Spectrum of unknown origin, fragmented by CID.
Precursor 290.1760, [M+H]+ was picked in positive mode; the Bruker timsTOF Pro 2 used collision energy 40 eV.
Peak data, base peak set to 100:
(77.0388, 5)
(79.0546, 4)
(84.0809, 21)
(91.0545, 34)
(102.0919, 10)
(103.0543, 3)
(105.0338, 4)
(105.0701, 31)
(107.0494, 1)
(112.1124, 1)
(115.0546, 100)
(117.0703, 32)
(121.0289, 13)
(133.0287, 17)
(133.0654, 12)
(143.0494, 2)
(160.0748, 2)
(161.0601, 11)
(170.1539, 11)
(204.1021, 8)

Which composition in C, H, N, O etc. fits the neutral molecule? C17H23NO3. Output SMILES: CC1(C)OCCN(C(=O)c2ccccc2OC2CC2)C1C.
